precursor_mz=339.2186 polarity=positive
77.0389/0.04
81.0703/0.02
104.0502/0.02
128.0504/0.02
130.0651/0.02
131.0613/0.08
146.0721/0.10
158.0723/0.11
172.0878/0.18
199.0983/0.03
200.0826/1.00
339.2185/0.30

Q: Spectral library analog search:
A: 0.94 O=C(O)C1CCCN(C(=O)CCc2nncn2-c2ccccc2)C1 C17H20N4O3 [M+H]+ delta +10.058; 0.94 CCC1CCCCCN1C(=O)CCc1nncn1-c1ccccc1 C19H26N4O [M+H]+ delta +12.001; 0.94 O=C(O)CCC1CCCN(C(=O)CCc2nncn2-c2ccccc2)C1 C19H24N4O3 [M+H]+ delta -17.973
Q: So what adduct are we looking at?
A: [M+H]+
Q: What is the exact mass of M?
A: 338.2107
Q: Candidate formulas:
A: C17H35FOS2 (0.0 ppm), C20H26N4O (+2.0 ppm), C19H31ClN2O (-3.5 ppm), C17H30N4OS (-8.0 ppm); 25 CHNOPSFCl formulas within 10 ppm
Q: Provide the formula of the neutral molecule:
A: C20H26N4O
Q: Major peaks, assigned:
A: 200.0826 C11H10N3O+, 172.0878 C10H10N3+, 158.0723 C9H8N3+, 146.0721 C8H8N3+, 77.0389 C6H5+
Q: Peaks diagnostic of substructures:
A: 77.0389 = phenyl
Q: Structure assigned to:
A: N-(2-cyclohexylcyclopropyl)-3-(4-phenyl-4H-1,2,4-triazol-3-yl)propanamide
Q: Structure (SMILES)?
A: O=C(CCc1nncn1-c1ccccc1)NC1CC1C1CCCCC1
Q: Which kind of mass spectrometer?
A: Bruker timsTOF Pro 2
Q: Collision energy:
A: stepped 20/40/60 eV
Q: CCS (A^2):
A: 195.9
